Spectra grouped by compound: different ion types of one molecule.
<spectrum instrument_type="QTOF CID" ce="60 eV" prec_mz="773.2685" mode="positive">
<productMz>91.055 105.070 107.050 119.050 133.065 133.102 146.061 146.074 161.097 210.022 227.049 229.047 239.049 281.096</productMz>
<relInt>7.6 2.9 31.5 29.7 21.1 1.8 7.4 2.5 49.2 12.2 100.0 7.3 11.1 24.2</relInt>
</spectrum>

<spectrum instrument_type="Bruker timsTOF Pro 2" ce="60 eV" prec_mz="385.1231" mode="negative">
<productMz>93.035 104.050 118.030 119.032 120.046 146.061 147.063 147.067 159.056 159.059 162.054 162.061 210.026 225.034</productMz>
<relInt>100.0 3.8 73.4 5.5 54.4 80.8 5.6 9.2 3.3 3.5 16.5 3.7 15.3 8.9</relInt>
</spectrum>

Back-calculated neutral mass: 386.1306 from 773.2685 as [2M+H]+, 386.1304 from 385.1231 as [M-H]-.
Formula: C20H22N2O4S. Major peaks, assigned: from the [2M+H]+ precursor, 210.022 C9H8NO3S+, 161.097 C11H13O+, 133.065 C9H9O+, 119.050 C8H7O+, 107.050 C7H7O+. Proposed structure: O=C1NCCc2ccc(S(=O)(=O)NCc3ccccc3OCC3CC3)cc21.
